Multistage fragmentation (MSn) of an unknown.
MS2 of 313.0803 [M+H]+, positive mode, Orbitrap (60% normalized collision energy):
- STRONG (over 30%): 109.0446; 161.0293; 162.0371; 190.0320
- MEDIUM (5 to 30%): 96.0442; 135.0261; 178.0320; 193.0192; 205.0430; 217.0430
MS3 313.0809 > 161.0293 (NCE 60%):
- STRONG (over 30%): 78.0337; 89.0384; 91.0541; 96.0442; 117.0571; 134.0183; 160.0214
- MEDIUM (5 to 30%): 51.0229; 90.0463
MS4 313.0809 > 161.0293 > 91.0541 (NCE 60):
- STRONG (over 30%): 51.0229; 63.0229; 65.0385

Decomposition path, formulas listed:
C17H14FN2OS+ -(C8H7FNO)-> C9H7NS+ -(C2NS)-> C7H7+
Formula: C17H13FN2OS
Name: N-[(4-FLUOROPHENYL)METHYL]-6-(THIOPHEN-3-YL)PYRIDINE-3-CARBOXAMIDE
Smiles: O=C(NCc1ccc(F)cc1)c1ccc(-c2ccsc2)nc1
